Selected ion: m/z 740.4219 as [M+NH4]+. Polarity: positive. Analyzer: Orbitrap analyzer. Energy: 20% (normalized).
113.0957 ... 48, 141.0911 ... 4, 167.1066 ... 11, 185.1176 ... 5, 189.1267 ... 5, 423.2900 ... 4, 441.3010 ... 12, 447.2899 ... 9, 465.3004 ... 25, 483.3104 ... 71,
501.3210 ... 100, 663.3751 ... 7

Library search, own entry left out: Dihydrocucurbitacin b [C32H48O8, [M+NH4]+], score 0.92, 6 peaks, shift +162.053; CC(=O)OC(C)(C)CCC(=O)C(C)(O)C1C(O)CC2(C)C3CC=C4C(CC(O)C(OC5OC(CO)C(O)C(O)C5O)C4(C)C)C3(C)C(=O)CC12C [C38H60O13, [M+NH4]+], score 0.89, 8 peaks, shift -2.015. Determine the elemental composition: C38H58O13. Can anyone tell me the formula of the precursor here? C38H62NO13+. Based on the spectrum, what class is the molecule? Steroidal glycosides. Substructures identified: ester; ketone; alcohol; glycoside; steroid-type tetracycle. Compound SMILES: CC(=O)OC(C)(C)CCC(=O)C(C)(O)C1C(O)CC2(C)C3CC=C4C(CC(OC5OC(CO)C(O)C(O)C5O)C(=O)C4(C)C)C3(C)C(=O)CC12C. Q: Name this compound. Arvenin II.
